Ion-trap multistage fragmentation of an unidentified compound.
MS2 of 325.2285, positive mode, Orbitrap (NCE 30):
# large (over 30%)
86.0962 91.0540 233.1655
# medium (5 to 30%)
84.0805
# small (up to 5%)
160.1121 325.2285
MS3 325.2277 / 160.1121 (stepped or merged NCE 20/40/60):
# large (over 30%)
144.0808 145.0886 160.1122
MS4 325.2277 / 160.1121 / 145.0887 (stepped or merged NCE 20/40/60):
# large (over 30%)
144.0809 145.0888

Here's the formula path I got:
C21H29N2O+, minus C10H15NO gives C11H14N+, minus CH3 gives C10H11N+
- By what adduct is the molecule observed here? [M]+
- Neutral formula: C21H29N2O+
- To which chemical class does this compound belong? Carboxylic acids and derivatives / Amino acids, peptides, and analogues
- Molecular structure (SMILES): c1(C)cccc(C)c1NC(=O)C[N+](CC)(CC)Cc1ccccc1
- What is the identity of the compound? Denatonium
